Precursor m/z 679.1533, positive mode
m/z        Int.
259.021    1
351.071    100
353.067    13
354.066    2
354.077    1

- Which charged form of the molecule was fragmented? [2M+Na]+
- MolecularFormula: C16H16N4S2
- Formula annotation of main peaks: 351.071 C16H16N4NaS2+
- Sum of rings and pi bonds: 11
- Instrument: Bruker timsTOF Pro 2
- Energy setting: 20/40/60 eV combined
- CCS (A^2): 248.9
